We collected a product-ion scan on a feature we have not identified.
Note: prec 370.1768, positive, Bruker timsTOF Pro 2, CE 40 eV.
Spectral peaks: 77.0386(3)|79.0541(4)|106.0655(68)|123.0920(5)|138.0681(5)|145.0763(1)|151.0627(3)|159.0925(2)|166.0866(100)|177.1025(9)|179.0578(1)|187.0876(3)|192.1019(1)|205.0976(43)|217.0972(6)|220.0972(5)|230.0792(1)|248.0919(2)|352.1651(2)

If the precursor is [M+H]+, then M = 370.1768 - 1.0073 = 369.1695 Da.
Note: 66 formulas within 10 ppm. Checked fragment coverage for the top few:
C17H24FN3O5 -1.3 ppm, 97%
C20H23N3O4 +1.8 ppm, 97%
C15H24ClN7O2 +4.1 ppm, 98%
C14H24N7O3P +4.6 ppm, 98%
C13H20FN9O3 +6.0 ppm, 98%
Rather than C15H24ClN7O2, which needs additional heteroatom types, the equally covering C20H23N3O4 is selected (+1.8 ppm, RDBE 11).
Fragment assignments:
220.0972 C12H14NO3+, loss of C8H10N2O
217.0972 C12H13N2O2+, loss of C8H11NO2
205.0976 C11H13N2O2+, loss of C9H11NO2
177.1025 C10H13N2O+, loss of C10H11NO3
166.0866 C9H12NO2+, loss of C11H12N2O2
123.0920 C7H11N2+, loss of C13H13NO4
106.0655 C7H8N+, loss of C13H16N2O4
79.0541 C6H7+, loss of C14H17N3O4
77.0386 C6H5+, loss of C14H19N3O4; phenyl
Pieces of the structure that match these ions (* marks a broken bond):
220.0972 *C1CC(=O)N(c2cc(OC)cc(OC)c2)C1
217.0972 *CC(CC(*)=O)C(=O)NCc1cccc(C)n1
205.0976 *C(=O)CC(*)C(=O)NCc1cccc(C)n1
166.0866 *CN(*)c1cc(OC)cc(OC)c1
Hence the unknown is COc1cc(OC)cc(N2CC(C(=O)NCc3cccc(C)n3)CC2=O)c1, corresponding to C20H23N3O4.
